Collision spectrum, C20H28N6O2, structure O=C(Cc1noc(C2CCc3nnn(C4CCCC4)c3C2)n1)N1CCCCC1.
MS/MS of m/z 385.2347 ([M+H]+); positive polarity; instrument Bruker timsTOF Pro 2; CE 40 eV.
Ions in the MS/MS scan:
abundant (over 30%): [94.0657 [C6H8N+], 86.0971 [C5H12N+], 168.1138 [C8H14N3O+], 123.0921 [C7H11N2+]]
less abundant (5 to 30%): [112.0762 [C6H10NO+], 162.1283, 194.0929 [C9H12N3O2+], 84.0815 [C5H10N+], 122.0717 [C6H8N3+], 176.0824 [C9H10N3O+], 289.1670, 122.0605 [C7H8NO+]]
Collision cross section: 190.8
